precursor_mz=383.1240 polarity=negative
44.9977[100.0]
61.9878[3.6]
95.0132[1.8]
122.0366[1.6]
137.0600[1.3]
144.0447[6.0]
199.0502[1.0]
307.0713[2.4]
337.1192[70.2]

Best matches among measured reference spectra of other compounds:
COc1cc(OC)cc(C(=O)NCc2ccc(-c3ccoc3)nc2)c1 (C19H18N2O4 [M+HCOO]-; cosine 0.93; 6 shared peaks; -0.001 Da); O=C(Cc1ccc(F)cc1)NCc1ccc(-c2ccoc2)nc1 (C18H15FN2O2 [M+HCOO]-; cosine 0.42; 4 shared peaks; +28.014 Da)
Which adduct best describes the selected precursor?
[M+HCOO]-
Neutral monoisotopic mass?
338.1267
Assigned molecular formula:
C19H18N2O4
Parent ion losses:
CH2O2 (formic acid from the adduct) to 337.1192
Putative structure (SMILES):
COc1cc(OC)cc(C(=O)NCc2cncc(-c3ccco3)c2)c1
Instrument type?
Orbitrap ID-X
Energy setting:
merged NCE 15/20/60
